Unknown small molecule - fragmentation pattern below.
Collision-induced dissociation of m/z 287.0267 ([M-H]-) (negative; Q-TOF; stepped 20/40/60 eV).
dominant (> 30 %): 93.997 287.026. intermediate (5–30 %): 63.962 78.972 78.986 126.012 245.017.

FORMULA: C11H13ClN2O3S
SMILES: Clc1ccccc1N1CC(NS(C)(=O)=O)CC1=O
